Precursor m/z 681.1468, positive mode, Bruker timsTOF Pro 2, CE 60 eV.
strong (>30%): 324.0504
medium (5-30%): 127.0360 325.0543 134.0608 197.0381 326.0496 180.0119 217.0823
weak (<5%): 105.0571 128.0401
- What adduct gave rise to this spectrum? [2M+H]+
- Neutral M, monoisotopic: 340.0693
- Give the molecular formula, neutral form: C15H14F2N2O3S
- What's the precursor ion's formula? C30H29F4N4O6S2+
- Assigned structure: NC(=O)c1cccc(CNS(=O)(=O)Cc2c(F)cccc2F)c1
- Proper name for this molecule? 3-{[(2,6-difluorophenyl)methanesulfonamido]methyl}benzamide
